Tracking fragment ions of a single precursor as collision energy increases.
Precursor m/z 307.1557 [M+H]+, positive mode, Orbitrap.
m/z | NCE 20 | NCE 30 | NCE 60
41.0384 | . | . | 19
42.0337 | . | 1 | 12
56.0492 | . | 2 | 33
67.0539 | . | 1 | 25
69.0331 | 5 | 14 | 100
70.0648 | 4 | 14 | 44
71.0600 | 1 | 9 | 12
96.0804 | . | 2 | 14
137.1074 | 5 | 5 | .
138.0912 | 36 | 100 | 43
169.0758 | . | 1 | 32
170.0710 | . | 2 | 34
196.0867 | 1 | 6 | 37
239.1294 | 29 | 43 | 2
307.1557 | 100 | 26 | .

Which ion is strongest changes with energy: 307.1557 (C18H19N4O+) at the low end, 69.0331 (C4H5O+) at the high end.
1. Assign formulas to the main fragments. 239.1294 C14H15N4+, 196.0867 C12H10N3+, 170.0710 C10H8N3+, 169.0758 C11H9N2+, 138.0912 C8H12NO+, 96.0804 C6H10N+, 70.0648 C4H8N+, 69.0331 C4H5O+
2. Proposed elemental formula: C18H18N4O
3. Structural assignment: N#Cc1cnc2ccccc2c1N1CCN(C(=O)C2CC2)CC1
